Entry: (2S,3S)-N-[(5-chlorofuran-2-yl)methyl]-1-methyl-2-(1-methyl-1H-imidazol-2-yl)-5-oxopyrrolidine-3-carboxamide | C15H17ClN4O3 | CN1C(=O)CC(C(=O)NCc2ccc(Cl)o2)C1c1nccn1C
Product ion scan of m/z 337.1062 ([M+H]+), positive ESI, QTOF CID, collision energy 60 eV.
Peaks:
(83.061 31) [C4H7N2+]; (87.000 100) [C4H4Cl+]; (98.061 10) [C5H8NO+]; (106.053 5) [C6H6N2+]; (107.061 6) [C6H7N2+]; (114.995 68) [C5H4ClO+]; (119.061 12) [C7H7N2+]; (121.076 34) [C7H9N2+]
